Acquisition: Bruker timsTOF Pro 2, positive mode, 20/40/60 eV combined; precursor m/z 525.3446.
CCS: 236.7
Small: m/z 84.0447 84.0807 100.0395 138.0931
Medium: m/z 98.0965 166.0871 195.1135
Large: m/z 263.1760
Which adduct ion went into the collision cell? [2M+H]+
Composition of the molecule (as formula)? C15H22N2O2
Which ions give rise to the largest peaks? 263.1760 C15H23N2O2+, 195.1135 C10H15N2O2+, 166.0871 C9H12NO2+, 98.0965 C6H12N+, 84.0807 C5H10N+
SMILES: O=C(C1CC(=O)N(C2CCCC2)C1)N1CC2(CC2)C1
